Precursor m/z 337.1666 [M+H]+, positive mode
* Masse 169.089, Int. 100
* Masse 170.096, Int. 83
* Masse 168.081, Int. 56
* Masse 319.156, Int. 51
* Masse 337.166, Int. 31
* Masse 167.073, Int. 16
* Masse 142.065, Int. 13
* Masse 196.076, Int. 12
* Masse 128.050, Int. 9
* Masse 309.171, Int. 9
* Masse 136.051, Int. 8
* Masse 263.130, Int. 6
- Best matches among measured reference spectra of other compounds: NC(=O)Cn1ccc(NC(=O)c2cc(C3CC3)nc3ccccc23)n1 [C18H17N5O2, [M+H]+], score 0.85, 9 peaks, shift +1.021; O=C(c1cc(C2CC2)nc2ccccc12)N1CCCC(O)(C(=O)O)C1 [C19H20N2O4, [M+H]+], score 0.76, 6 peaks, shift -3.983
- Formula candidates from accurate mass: C13H26Cl2N6 (-0.8 ppm), C11H22ClFN8O (+1.2 ppm), C19H20N4O2 (+2.1 ppm), C12H17FN10O (+6.7 ppm), C16H26F2O3S (+6.7 ppm); 44 CHNOPSFCl formulas within 10 ppm
- Anyone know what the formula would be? C19H20N4O2
- Which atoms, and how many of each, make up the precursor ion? C19H21N4O2+
- What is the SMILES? c1cn(CCOC)nc1NC(=O)c1cc(C2CC2)nc2ccccc12
- Instrument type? Bruker timsTOF Pro 2
- Collision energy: 40 eV
- Collision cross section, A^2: 177.0
